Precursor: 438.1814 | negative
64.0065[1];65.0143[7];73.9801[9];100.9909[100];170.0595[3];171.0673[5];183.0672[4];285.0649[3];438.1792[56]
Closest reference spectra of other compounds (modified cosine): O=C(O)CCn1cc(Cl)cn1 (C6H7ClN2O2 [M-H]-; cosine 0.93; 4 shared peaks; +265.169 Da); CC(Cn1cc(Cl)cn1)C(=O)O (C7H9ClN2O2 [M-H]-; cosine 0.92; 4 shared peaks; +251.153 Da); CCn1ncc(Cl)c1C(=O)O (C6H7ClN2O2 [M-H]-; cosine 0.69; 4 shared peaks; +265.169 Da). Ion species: [M-H]-. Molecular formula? C22H26ClN7O. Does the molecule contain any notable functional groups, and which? amide; pyridine; piperidine; pyrrolidine; imidazole; pyrazole; aryl chloride. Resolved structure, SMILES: O=C(C1CCCN(c2ccc3[nH]c(C4(n5cc(Cl)cn5)CC4)nc3n2)C1)N1CCCC1. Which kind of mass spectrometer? Orbitrap ID-X, MSn scans merged into one pseudo-MS2. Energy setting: NCE 20/40/60 merged.
